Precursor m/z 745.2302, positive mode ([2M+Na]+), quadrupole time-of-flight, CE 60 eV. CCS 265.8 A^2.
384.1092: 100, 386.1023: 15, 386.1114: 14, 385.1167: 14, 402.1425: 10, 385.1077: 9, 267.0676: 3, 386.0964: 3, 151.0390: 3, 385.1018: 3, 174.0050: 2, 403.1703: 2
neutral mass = 361.1193
formula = C18H20ClN3O3
rdbe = 10
smiles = Cc1cccc(C(=O)NC2(c3nc(C4CC4)no3)CCOCC2)c1Cl
